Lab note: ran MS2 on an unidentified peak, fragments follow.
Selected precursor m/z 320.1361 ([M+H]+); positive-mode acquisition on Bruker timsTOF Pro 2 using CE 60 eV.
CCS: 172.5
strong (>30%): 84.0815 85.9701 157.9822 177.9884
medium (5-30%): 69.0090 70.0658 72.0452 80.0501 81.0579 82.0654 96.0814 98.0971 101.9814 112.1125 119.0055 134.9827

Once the [M+H]+ adduct is accounted for, M = 320.1361 - 1.0073 = 319.1288 Da.
Accurate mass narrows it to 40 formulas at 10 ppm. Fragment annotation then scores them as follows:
C11H18FN5O5 -1.2 ppm, 81%
C12H19F2N5OS +3.1 ppm, 100%
C14H20ClF2N3O +7.9 ppm, 84%
C13H20F2N3O2P +8.5 ppm, 93%
On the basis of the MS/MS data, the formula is C12H19F2N5OS (+3.1 ppm; 5 rings and double bonds).
MS2 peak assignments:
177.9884 C4H2F2N3OS+, loss of C8H18N2
157.9822 C4HFN3OS+, loss of C8H19FN2
112.1125 C7H14N+, loss of C5H6F2N4OS
98.0971 C6H12N+, loss of C6H8F2N4OS
84.0815 C5H10N+, loss of C7H10F2N4OS
Identity: 1-[5-(difluoromethyl)-1,3,4-thiadiazol-2-yl]-3-{[1-(dimethylamino)cyclobutyl]methyl}-3-methylurea, C12H19F2N5OS, structure CN(CC1(N(C)C)CCC1)C(=O)Nc1nnc(C(F)F)s1.
